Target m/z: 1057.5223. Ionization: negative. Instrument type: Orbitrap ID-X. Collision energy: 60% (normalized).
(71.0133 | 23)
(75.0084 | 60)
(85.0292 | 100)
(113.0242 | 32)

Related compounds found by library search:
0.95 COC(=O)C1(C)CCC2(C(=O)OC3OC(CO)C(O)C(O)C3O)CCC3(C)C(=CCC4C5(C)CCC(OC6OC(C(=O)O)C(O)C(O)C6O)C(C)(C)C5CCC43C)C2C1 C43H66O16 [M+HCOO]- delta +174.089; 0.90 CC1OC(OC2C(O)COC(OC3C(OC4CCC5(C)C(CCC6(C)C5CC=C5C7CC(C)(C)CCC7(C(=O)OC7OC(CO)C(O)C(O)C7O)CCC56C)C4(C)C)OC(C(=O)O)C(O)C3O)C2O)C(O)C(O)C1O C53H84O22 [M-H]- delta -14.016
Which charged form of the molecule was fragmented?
[M-H]-
Monoisotopic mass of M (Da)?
1058.5298
Molecular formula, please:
C52H82O22
Product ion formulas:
113.0242 C5H5O3-; 85.0292 C4H5O2-; 75.0084 C2H3O3-; 71.0133 C3H3O2-
How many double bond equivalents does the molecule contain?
12
Elucidated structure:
CC1OC(OC2C(OC(=O)C34CCC(C)(C)CC3C3=CCC5C6(C)CCC(OC7OC(C(=O)O)C(O)C(O)C7O)C(C)(C)C6CCC5(C)C3(C)CC4O)OC(CO)C2O)C(O)C(O)C1OC1OCC(O)C(O)C1O
